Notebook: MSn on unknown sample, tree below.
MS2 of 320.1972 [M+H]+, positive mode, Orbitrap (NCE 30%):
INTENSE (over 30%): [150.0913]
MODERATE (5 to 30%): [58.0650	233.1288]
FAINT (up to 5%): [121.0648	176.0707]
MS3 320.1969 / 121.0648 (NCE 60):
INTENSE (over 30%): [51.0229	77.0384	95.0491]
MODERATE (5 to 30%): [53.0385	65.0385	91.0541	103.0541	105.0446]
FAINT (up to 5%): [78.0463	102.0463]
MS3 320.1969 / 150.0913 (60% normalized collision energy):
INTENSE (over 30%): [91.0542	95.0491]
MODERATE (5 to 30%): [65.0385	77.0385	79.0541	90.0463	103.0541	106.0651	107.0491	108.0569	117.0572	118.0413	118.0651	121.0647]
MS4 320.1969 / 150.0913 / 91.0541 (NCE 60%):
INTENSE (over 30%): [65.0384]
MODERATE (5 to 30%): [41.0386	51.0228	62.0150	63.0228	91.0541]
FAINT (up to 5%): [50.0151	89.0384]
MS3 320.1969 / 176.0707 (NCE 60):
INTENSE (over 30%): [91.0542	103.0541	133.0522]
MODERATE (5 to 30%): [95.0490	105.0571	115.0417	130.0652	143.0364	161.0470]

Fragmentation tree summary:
C17H26N3O3+, minus C9H17N3O2 gives C8H9O+
C17H26N3O3+, minus C8H14N2O2 gives C9H12NO+, minus C2H5NO gives C7H7+
C17H26N3O3+, minus C7H16N2O gives C10H10NO2+
{"formula": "C17H25N3O3", "smiles": "COc1ccccc1C(CNC(=O)NC1CC1)N1CCOCC1"}
